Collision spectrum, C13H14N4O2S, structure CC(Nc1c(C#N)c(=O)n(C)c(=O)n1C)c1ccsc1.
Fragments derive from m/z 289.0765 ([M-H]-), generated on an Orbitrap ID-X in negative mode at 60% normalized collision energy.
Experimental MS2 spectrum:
259.0288 : 34 [C11H7N4O2S-]; 232.0178 : 10; 150.0302 : 16 [C6H4N3O2-]; 82.9955 : 7 [C4H3S-]; 79.0296 : 12; 65.0140 : 13; 64.0061 : 100; 41.9981 : 10 [CNO-]
